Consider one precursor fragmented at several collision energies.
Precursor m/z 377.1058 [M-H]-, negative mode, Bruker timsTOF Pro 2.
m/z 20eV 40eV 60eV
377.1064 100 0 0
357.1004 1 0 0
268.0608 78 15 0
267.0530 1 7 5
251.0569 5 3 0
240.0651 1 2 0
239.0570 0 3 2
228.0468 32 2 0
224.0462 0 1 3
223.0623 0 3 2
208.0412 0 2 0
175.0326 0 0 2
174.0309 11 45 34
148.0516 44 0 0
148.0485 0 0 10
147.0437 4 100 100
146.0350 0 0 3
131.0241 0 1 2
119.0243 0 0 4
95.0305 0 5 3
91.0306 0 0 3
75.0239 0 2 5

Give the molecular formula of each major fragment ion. 268.0608 C13H8N4O3-, 228.0468 C13H7FNO2-, 174.0309 C8H4N3O2-, 148.0516 C7H6N3O-. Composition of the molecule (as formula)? C20H15FN4O3. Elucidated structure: O=C(Nc1ccc2[nH]c(=O)[nH]c2c1)c1cccnc1OCc1ccccc1F.
